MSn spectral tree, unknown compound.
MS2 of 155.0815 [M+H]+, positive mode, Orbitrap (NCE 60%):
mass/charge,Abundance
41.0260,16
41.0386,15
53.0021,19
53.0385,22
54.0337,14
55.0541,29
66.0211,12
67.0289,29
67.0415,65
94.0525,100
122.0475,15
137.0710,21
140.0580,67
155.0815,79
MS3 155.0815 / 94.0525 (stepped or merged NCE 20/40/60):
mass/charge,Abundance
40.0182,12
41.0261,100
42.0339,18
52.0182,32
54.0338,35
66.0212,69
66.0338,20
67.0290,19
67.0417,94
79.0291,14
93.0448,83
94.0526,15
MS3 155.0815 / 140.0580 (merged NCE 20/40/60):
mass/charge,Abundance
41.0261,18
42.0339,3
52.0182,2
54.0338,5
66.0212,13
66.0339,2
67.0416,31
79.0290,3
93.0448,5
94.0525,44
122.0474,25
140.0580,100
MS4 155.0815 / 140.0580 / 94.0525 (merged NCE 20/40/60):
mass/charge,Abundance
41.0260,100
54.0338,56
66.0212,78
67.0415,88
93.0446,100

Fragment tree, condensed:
C7H11N2O2+, minus C2H5O2 gives C5H6N2+
C7H11N2O2+, minus CH3 gives C6H8N2O2+, minus CH2O2 gives C5H6N2+
FORMULA	C7H10N2O2
SMILES	OC(=O)c1cc(C(C)C)[nH]n1
NAME	5-isopropyl-1H-pyrazole-3-carboxylic acid
